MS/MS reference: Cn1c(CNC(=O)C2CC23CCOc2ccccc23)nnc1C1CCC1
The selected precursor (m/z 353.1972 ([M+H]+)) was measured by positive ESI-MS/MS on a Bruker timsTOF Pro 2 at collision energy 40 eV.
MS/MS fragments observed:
# peak_mz  Int.
110.0721  16
122.0720  43
131.0863  12
138.1035  20
139.0988  40
141.0708  15
144.0574  9
150.1031  96
159.0811  27
167.1296  100
169.0665  15
187.0764  48
